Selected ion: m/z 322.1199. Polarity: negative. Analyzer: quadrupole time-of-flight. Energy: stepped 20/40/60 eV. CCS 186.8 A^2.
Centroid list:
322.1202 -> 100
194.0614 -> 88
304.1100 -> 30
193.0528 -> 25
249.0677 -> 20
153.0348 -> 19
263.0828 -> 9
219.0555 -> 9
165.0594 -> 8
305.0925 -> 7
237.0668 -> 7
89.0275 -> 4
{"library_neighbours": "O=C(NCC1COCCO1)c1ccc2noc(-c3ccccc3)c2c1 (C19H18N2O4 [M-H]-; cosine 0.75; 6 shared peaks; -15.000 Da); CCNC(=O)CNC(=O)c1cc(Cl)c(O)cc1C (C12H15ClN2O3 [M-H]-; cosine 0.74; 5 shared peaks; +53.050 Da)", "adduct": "[M-H]-", "candidate_formulas": "C18H17N3O3 (+0.6 ppm), C16H16F3N3O (+8.1 ppm), C15H27Cl2NS (+9.4 ppm); 43 CHNOPSFCl formulas within 10 ppm", "formula": "C18H17N3O3", "rdbe": "12", "name": "4-[(3-phenyl-2,1-benzoxazol-5-yl)formamido]butanamide", "smiles": "NC(=O)CCCNC(=O)c1ccc2noc(-c3ccccc3)c2c1"}
